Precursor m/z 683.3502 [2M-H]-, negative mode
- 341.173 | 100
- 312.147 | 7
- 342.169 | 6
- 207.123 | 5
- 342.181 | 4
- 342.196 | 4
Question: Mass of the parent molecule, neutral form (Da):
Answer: 342.1804
Question: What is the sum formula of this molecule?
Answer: C17H22N6O2
Question: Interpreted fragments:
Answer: 341.173 C17H21N6O2-; 312.147 C16H18N5O2-
Question: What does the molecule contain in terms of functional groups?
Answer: amide, pyrrolidine, pyrazole, pyrimidine
Question: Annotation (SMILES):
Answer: CN(C)c1nc(O)cc(C2CCN(C(=O)c3cnn(C4CC4)c3)C2)n1
Question: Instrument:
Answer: Bruker timsTOF Pro 2
Question: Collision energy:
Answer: 60 eV
Question: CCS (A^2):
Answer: 255.8
